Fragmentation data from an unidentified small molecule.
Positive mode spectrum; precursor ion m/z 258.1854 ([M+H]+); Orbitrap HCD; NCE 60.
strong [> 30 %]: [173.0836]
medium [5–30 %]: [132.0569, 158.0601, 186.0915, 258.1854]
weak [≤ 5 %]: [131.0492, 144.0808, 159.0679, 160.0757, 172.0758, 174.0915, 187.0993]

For [M+H]+ the neutral molecule weighs 258.1854 - 1.0073 = 257.1781.
Even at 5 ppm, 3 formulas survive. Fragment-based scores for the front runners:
C17H23NO +0.6 ppm, 100%
C7H21F2N7O +2.2 ppm, 18%
C14H24FNO2 -3.8 ppm, 0%
Preferred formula C17H23NO -- +0.6 ppm, RDBE 7, strongest fragment support.
Can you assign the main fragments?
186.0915 C12H12NO+, loss of C5H12
173.0836 C11H11NO+, loss of C6H13
159.0679 C10H9NO+, loss of C7H15
158.0601 C10H8NO+, loss of C7H16
Matched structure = Schinifoline, C17H23NO, C(CCC)CCCc1cc(=O)c2ccccc2n1C
What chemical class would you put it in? Organoheterocyclic compounds / Quinolines and derivatives
